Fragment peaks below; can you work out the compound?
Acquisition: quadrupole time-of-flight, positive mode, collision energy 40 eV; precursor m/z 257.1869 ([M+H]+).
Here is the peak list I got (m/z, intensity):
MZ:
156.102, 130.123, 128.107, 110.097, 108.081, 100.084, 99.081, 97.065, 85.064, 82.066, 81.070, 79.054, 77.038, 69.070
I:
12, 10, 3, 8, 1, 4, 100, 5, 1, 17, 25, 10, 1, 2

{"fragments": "156.102 C8H14NO2+, 130.123 C7H16NO+, 99.081 C6H11O+, 82.066 C5H8N+, 81.070 C6H9+", "formula": "C13H24N2O3", "rdbe": "3", "groups": "urea", "smiles": "CN(CC1CCOCC1)C(=O)NC1CCOCC1"}
